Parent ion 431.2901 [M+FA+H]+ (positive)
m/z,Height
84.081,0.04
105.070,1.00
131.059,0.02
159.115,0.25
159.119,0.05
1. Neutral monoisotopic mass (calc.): 384.2777
2. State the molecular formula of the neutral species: C24H36N2O2
3. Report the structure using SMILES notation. Cc1ccccc1C1(C(=O)N2CCC(OCCN3CCCC3)CC2)CCCC1
4. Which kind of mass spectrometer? Bruker timsTOF Pro 2
5. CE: 60 eV
6. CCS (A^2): 198.0
